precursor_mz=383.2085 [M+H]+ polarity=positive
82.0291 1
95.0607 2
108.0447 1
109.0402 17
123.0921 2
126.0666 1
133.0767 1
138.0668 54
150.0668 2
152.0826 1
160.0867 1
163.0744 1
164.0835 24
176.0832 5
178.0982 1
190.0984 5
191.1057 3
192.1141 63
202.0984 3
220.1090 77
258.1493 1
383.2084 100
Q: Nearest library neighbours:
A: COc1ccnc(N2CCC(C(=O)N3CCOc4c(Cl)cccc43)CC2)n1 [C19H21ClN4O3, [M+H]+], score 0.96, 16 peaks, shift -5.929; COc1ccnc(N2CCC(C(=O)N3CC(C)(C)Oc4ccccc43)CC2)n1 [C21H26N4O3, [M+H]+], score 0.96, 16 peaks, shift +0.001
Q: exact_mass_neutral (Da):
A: 382.2005
Q: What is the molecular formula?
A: C21H26N4O3
Q: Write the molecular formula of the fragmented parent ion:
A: C21H27N4O3+
Q: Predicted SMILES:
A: CCC1CN(C(=O)C2CCN(c3nccc(OC)n3)CC2)c2ccccc2O1
Q: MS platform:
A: Bruker timsTOF Pro 2
Q: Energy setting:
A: 20/40/60 eV combined
Q: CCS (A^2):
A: 192.3
